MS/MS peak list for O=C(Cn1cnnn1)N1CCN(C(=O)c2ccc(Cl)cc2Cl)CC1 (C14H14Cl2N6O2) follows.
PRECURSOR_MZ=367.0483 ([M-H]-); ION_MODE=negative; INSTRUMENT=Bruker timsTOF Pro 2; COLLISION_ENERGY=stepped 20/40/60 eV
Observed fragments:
97.040:9 111.057:7 144.962:29 221.047:5 257.026:100 312.031:16 367.050:12
Ion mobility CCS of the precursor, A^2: 191.9
